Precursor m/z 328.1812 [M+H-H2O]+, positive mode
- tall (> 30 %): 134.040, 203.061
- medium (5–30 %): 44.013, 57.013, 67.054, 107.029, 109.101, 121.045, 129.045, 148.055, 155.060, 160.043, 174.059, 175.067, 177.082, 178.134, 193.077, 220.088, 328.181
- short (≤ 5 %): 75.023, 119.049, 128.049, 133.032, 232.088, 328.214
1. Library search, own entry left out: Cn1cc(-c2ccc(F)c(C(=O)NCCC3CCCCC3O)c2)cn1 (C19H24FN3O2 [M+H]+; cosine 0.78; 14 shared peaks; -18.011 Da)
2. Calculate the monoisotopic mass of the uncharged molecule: 345.1853
3. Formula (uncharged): C19H24FN3O2
4. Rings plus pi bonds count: 9
5. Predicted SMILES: Cn1cc(-c2ccc(F)c(C(=O)NCC3(C)CCCCC3O)c2)cn1
6. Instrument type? Orbitrap ID-X, MSn scans merged into one pseudo-MS2
7. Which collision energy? stepped or merged NCE 20/30/40/60
